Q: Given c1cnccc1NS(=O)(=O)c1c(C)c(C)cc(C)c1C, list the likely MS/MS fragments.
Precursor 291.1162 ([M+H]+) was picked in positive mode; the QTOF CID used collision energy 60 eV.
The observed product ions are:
m/z 67.0419: 510, m/z 77.0388: 566 (C6H5+), m/z 79.0542: 389, m/z 80.0499: 154 (C5H6N+), m/z 91.0545: 999, m/z 93.0449: 261 (C5H5N2+), m/z 93.0701: 97, m/z 94.0528: 787 (C5H6N2+), m/z 103.0547: 341, m/z 105.0702: 946, m/z 115.0547: 472 (C9H7+), m/z 117.0704: 815 (C9H9+), m/z 131.0861: 100 (C10H11+), m/z 133.1017: 253 (C10H13+), m/z 195.0939: 59, m/z 196.0997: 95, m/z 197.1070: 46, m/z 209.1074: 94, m/z 210.1152: 76, m/z 211.1236: 178
Collision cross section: 169.5
